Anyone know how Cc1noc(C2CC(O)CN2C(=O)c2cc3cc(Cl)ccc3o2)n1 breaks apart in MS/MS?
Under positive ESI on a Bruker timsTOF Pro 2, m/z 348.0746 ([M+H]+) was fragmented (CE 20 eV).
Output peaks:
> 30 %: 178.990 [C9H4ClO2+]; 264.043 [C13H11ClNO3+] | 5–30 %: 196.072 [C8H10N3O3+]; 348.076 [C16H15ClN3O4+]
Collision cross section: 180.8
